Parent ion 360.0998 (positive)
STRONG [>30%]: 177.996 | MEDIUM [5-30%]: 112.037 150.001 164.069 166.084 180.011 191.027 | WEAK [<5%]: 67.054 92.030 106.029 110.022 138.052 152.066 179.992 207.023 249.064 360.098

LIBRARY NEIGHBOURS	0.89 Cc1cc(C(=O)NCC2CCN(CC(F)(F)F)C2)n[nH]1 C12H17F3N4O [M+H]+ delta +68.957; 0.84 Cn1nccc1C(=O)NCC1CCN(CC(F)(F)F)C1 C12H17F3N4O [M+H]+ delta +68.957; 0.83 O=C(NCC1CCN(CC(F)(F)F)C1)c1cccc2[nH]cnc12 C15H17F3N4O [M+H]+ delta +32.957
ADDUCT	[M+H]+
FORMULA	C15H16F3N3O2S
FRAGMENTS	191.027 C9H7N2OS+, 180.011 C8H6NO2S+, 177.996 C8H4NO2S+, 166.084 C7H11F3N+, 164.069 C7H9F3N+, 150.001 C7H4NOS+, 138.052 C5H7F3N+, 112.037 C3H5F3N+
NAME	2-(furan-3-yl)-N-{[1-(2,2,2-trifluoroethyl)pyrrolidin-3-yl]methyl}-1,3-thiazole-4-carboxamide
SMILES	O=C(NCC1CCN(CC(F)(F)F)C1)c1csc(-c2ccoc2)n1
INSTRUMENT	Bruker timsTOF Pro 2
COLLISION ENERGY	40 eV
CCS	178.1
